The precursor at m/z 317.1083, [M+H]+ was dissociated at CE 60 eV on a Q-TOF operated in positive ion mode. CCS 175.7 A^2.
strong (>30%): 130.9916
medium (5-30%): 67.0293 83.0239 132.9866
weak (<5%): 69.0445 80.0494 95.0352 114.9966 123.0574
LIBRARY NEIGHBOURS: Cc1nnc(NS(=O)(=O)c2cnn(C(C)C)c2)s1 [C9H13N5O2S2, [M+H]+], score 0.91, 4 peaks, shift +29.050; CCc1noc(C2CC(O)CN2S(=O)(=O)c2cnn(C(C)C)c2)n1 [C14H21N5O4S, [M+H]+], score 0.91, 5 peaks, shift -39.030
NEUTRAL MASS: 316.1005
CANDIDATE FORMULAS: C10H11F3N8O (+0.7 ppm), C12H17FN4O3S (+1.5 ppm), C11H22ClFN2O3S (-4.3 ppm), C20H16N2S (-7.6 ppm); 61 CHNOPSFCl formulas within 10 ppm
FORMULA: C12H17FN4O3S
FRAGMENTS: 83.0239 C3H3N2O+, 69.0445 C3H5N2+, 67.0293 C3H3N2+
RDBE: 6
SMILES: C(C)(C)n1cc(S(=O)(=O)Nc2cc(C(C)(C)F)on2)cn1
NAME: N-[5-(2-fluoropropan-2-yl)-1,2-oxazol-3-yl]-1-(propan-2-yl)-1H-pyrazole-4-sulfonamide
